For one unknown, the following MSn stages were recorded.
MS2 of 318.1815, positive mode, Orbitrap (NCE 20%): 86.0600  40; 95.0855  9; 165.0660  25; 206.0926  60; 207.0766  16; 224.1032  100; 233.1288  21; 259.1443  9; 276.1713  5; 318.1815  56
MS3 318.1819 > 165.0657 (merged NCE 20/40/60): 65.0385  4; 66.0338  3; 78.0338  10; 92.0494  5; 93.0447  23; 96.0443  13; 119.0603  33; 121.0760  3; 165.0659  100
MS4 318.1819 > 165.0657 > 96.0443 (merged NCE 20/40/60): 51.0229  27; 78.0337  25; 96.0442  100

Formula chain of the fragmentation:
C17H24N3O3+ -(C9H15NO)-> C8H9N2O2+ -(C3H3NO)-> C5H6NO+
Adduct: [M+H]+
Formula: C17H23N3O3
Smiles: CC(=O)N1CCN(c2cccc(C(=O)O)n2)CC12CCCCC2
